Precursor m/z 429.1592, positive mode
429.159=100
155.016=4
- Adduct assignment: [M+H]+
- Candidate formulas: C21H24N4O4S (+0.2 ppm), C18H22F2N4O6 (+2.8 ppm), C20H28O8S (+3.4 ppm), C23H25ClN2O4 (+3.8 ppm); 101 CHNOPSFCl formulas within 5 ppm
- What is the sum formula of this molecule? C21H24N4O4S
- rdbe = 12
- Name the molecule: 1-(4-METHYLBENZENESULFONYL)-5-[4-(PYRIDIN-2-YL)PIPERAZINE-1-CARBONYL]PYRROLIDIN-2-ONE
- Assigned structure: Cc1ccc(S(=O)(=O)N2C(=O)CCC2C(=O)N2CCN(c3ccccn3)CC2)cc1
- MS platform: Orbitrap ID-X
- CE: NCE 20%
